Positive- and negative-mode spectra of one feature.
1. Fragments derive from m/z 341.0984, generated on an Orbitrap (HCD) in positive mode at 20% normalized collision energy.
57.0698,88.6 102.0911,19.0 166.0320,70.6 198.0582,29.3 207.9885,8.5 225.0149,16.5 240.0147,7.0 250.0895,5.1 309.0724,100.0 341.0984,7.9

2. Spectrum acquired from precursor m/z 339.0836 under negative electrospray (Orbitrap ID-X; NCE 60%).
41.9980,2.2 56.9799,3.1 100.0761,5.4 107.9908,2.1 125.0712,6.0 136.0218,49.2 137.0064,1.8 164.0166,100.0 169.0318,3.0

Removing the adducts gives 340.0911 from 341.0984 as [M+H]+, 340.0909 from 339.0836 as [M-H]-.
Q: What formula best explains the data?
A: C15H20N2O3S2
Q: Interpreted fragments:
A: from the [M+H]+ precursor, 309.0724 C14H17N2O2S2+; 198.0582 C9H12NO2S+; 166.0320 C8H8NOS+; 102.0911 C5H12NO+; 57.0698 C4H9+
Q: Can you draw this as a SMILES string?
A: COC(=O)c1c(NC(=S)NC(=O)C(C)(C)C)sc2c1CCC2
